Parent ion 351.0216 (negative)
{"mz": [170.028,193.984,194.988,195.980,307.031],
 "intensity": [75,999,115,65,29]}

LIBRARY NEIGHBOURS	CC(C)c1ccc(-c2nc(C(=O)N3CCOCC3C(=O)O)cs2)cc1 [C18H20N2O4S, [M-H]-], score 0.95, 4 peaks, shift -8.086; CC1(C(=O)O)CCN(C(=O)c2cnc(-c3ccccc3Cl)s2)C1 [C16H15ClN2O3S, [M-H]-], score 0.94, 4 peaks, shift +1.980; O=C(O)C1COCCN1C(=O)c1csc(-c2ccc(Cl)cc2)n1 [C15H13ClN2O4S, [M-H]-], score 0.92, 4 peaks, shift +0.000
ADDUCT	[M-H]-
NEUTRAL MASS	352.0285
CANDIDATE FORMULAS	C15H13ClN2O4S (+1.2 ppm), C12H20Cl2F2OS2 (-3.4 ppm), C10H7F3N4O7 (+6.2 ppm); 150 CHNOPSFCl formulas within 10 ppm
FORMULA	C15H13ClN2O4S
NAME	4-[2-(3-chlorophenyl)-1,3-thiazole-4-carbonyl]morpholine-3-carboxylic acid
SMILES	O=C(O)C1COCCN1C(=O)c1csc(-c2cccc(Cl)c2)n1
INSTRUMENT	Bruker timsTOF Pro 2
COLLISION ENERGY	40 eV
CCS	186.0
